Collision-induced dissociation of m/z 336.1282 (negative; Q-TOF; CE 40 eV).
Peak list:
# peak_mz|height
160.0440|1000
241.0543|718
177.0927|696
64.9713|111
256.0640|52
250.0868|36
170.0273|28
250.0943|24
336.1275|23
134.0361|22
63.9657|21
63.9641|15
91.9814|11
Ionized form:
[M-H]-
Annotated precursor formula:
C17H22NO4S-
The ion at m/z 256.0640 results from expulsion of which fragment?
C6H8
Suggest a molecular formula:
C17H23NO4S
What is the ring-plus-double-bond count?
7
Structural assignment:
O=C(OC(C)C)c1cc(S(=O)(=O)NCC2CC=CC2)ccc1C
Identified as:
propan-2-yl 5-{[(cyclopent-3-en-1-yl)methyl]sulfamoyl}-2-methylbenzoate
